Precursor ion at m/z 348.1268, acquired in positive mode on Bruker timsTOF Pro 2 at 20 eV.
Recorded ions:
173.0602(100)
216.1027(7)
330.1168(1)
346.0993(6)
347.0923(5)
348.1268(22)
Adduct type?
[M+H]+
What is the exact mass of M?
347.1191
What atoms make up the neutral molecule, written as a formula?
C18H21NO4S
Report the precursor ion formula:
C18H22NO4S+
MS2 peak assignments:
216.1027 C13H14NO2+, 173.0602 C11H9O2+
Structure, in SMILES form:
CCc1ccc2occ(C(=O)N3CCS(=O)(=O)CC3C3CC3)c2c1
